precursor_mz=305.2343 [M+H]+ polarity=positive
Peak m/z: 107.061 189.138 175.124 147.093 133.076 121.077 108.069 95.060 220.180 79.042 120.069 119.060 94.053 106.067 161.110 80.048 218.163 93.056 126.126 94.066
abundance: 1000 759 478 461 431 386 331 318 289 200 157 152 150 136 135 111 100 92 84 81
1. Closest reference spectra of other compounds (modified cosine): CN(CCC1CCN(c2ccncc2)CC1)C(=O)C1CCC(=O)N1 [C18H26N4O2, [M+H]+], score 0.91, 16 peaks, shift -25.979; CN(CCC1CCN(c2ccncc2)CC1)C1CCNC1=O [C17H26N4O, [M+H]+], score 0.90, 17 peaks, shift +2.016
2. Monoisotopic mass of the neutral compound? 304.2263
3. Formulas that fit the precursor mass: C17H28N4O (+2.3 ppm), C15H33N2O2P (-3.1 ppm), C16H33ClN2O (-3.7 ppm), C10H25FN10 (+7.4 ppm), C14H32N4OS (-8.7 ppm); 8 CHNOPSFCl formulas within 10 ppm
4. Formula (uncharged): C17H28N4O
5. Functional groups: amide; primary amine; pyridine; piperidine
6. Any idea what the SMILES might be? CCC(N)C(=O)N(C)CCC1CCN(c2ccncc2)CC1
7. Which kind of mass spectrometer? Bruker timsTOF Pro 2
8. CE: 60 eV
9. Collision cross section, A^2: 175.4
